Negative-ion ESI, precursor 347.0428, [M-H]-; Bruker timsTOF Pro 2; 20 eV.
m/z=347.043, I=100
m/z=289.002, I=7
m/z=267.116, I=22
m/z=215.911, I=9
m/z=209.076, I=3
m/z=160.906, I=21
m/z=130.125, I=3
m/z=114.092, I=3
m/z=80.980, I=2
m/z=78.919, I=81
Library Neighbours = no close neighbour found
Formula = C13H21BrN2O2S
Smiles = CC(C)N(CC(C)(C)O)C(=O)NCc1ccc(Br)s1
Name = 1-[(5-bromothiophen-2-yl)methyl]-3-(2-hydroxy-2-methylpropyl)-3-(propan-2-yl)urea
